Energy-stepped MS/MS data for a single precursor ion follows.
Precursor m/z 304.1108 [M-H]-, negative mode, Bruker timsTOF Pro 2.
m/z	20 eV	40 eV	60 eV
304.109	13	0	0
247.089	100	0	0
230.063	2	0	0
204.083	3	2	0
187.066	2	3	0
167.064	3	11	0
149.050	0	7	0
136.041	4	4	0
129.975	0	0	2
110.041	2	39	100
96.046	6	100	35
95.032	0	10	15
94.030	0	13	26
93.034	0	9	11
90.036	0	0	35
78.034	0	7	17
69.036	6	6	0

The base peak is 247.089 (C13H12FN2O2-) when the collision energy is low and 110.041 (C6H5FN-) when it is high.
Which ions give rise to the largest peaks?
247.089 C13H12FN2O2-, 167.064 C8H8FN2O-, 110.041 C6H5FN-, 94.030 C5H4NO-, 93.034 C6H5O-, 78.034 C5H4N-
From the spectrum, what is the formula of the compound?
C15H16FN3O3
Please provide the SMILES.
CNC(=O)NC(=O)CN(Cc1ccco1)c1cccc(F)c1
